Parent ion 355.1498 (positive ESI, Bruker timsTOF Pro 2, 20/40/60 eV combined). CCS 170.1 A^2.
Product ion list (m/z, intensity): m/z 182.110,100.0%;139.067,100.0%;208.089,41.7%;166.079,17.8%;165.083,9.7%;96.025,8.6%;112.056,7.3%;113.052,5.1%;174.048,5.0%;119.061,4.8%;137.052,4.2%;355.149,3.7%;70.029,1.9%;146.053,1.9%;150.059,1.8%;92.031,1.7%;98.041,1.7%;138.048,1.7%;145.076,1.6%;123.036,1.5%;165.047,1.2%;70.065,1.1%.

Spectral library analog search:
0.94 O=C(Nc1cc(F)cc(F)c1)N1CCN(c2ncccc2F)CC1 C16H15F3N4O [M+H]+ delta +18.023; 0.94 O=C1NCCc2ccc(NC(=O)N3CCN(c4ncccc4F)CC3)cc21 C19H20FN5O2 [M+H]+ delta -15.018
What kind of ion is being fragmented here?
[M+H]+
MolecularFormula:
C15H17F3N6O
Functional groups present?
urea; pyridine; piperazine; pyrazole; aryl fluoride
SMILES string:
O=C(Nc1cnn(CC(F)F)c1)N1CCN(c2ncccc2F)CC1
